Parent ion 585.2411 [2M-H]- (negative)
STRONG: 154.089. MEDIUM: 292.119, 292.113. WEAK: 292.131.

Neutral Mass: 293.1239
Formula: C13H18F3NO3
Rdbe: 4
Groups: carboxylic acid; amide; piperidine; trifluoromethyl
Smiles: CC(CC(=O)N1CC2CCC1C(C(=O)O)C2)C(F)(F)F
Name: 2-(4,4,4-trifluoro-3-methylbutanoyl)-2-azabicyclo[2.2.2]octane-6-carboxylic acid
Instrument: Bruker timsTOF Pro 2
Collision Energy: 60 eV
Ccs: 226.4
